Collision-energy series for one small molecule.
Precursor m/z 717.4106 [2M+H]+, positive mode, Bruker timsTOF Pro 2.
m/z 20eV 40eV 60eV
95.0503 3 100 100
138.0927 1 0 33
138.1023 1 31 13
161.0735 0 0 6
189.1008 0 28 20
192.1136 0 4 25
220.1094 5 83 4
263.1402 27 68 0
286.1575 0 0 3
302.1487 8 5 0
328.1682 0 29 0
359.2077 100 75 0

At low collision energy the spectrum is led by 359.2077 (C19H27N4O3+); at high energy, 95.0503 (C6H7O+) takes over.
- Which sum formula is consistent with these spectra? C19H26N4O3
- Give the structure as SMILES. CCN(Cc1occc1C)C(=O)C1CC(=O)N(C)C1c1cnn(C)c1C
